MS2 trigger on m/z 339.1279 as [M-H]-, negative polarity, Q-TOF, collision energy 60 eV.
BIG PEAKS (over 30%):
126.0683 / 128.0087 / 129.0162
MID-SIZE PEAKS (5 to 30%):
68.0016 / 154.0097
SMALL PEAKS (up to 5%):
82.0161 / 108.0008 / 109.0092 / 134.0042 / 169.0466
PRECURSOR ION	C15H17F2N4O3-
FRAGMENTS	129.0162 C6H3F2O-; 109.0092 C6H2FO-; 68.0016 C2N2O-
FORMULA	C15H18F2N4O3
RDBE	8
NAME	N-(2-{5-[(dimethylamino)methyl]-1,2,4-oxadiazol-3-yl}propan-2-yl)-3,5-difluoro-4-hydroxybenzamide
SMILES	CN(C)Cc1nc(C(C)(C)NC(=O)c2cc(F)c(O)c(F)c2)no1
